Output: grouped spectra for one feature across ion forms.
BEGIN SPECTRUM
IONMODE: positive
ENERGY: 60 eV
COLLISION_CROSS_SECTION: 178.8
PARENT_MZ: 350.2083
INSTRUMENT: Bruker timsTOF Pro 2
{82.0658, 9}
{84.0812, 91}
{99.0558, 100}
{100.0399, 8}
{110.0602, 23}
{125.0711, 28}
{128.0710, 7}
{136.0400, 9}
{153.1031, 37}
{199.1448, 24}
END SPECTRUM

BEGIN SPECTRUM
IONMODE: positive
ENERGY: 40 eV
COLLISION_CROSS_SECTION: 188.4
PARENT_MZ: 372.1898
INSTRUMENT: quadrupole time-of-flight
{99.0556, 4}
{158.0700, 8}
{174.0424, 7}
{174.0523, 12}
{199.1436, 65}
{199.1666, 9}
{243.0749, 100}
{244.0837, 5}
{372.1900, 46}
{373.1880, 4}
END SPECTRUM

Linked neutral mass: 349.2010 from 350.2083 as [M+H]+, 349.2006 from 372.1898 as [M+Na]+
Question: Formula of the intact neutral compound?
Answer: C18H27N3O4
Question: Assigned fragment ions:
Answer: from the [M+H]+ precursor, 199.1448 C10H19N2O2+; 153.1031 C8H13N2O+; 125.0711 C6H9N2O+; 99.0558 C4H7N2O+; 84.0812 C5H10N+
Question: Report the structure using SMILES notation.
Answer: C1CC(OCC)CCN1C(=O)NCCOc1cccc(NC(C)=O)c1
